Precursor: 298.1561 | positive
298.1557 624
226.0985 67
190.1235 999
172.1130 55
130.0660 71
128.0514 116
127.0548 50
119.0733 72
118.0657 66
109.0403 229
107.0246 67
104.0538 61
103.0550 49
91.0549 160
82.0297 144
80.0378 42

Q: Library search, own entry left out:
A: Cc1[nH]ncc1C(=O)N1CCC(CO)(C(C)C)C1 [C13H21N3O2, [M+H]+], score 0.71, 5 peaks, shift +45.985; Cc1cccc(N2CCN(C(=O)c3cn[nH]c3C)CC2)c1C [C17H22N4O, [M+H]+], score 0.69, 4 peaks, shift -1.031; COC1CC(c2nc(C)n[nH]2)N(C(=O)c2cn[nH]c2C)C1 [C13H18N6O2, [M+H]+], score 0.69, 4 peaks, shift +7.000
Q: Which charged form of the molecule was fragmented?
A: [M+H]+
Q: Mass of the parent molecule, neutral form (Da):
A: 297.1477
Q: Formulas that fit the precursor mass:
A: C8H21FN7O2P (+3.3 ppm), C17H19N3O2 (+3.7 ppm), C12H17F2N7 (-8.5 ppm), C10H16FN9O (+8.9 ppm); 22 CHNOPSFCl formulas within 10 ppm
Q: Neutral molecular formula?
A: C17H19N3O2
Q: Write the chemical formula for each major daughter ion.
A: 190.1235 C12H16NO+; 128.0514 C9H6N+; 109.0403 C5H5N2O+; 91.0549 C7H7+; 82.0297 C4H4NO+
Q: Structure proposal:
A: N1(C(=O)c2cncnc2)CC(c2ccccc2)OCC1(C)C
Q: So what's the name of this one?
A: 5,5-dimethyl-2-phenyl-4-(pyrimidine-5-carbonyl)morpholine
Q: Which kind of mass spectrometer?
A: Bruker timsTOF Pro 2
Q: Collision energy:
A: 20/40/60 eV combined
Q: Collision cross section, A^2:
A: 167.4
